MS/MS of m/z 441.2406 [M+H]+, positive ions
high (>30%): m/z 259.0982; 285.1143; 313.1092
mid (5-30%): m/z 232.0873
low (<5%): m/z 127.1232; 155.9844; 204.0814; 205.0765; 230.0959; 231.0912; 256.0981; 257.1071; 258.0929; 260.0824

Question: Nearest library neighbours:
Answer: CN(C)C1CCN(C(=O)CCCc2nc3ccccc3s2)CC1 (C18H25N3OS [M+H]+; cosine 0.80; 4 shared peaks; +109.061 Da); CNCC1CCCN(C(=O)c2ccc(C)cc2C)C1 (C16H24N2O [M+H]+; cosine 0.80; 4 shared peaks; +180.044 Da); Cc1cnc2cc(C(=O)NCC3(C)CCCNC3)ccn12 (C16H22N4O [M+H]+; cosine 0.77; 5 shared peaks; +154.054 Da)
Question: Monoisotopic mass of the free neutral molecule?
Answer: 440.2325
Question: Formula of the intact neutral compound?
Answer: C26H28N6O
Question: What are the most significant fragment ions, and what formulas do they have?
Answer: 313.1092 C19H13N4O+; 285.1143 C18H13N4+; 232.0873 C15H10N3+
Question: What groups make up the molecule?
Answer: tertiary amine; benzene ring; indole; piperazine; pyrazole
Question: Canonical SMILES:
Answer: CC(C)N1CCN(Cc2cnc(-c3cc(-c4cccc5[nH]ccc45)cc4[nH]ncc34)o2)CC1
Question: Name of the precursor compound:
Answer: nemiralisib
Question: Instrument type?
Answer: Orbitrap ID-X
Question: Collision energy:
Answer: 60% (normalized)
